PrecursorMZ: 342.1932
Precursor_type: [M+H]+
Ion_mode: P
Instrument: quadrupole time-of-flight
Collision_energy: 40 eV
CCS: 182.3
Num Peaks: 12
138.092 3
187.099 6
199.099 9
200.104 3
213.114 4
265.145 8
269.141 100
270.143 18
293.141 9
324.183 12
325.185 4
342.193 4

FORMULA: C18H23N5O2
RDBE: 10
GROUPS: amide, alcohol, aniline nitrogen, pyridine, piperidine, pyrimidine
SMILES: c1ccnc(-c2nc(C)cc(N3CCCC(O)(CC(=O)NC)C3)n2)c1
